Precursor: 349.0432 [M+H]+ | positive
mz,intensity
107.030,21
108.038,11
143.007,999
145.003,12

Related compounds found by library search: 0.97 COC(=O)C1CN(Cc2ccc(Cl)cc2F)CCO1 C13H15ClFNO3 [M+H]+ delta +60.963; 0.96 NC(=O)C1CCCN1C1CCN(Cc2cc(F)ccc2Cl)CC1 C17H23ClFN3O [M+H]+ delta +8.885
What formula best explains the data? C13H14ClFN2O4S
Equivalents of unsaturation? 7
Substructures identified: amide, lactam, sulfone, benzene ring, aryl fluoride, aryl chloride
Proposed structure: CN(Cc1ccc(F)cc1Cl)C(=O)C1CS(=O)(=O)CC(=O)N1
MS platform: Bruker timsTOF Pro 2
Which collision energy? 40 eV
Collision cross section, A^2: 171.8
